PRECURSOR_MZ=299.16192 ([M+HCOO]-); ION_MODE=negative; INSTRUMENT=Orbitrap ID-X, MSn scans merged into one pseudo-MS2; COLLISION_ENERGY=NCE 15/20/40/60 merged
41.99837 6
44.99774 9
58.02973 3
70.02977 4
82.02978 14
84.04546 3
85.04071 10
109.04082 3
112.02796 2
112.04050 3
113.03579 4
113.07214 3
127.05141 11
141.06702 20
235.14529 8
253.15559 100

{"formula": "C13H22N2O3", "fragments": "253.15559 C13H21N2O3-; 141.06702 C6H9N2O2-; 127.05141 C5H7N2O2-; 85.04071 C3H5N2O-; 82.02978 C4H4NO-", "neutral_losses": "CH2O2 (formic acid from the adduct) to 253.15559", "smiles": "CC1CCCC(O)(CNC(=O)C2CCC(=O)N2)C1"}
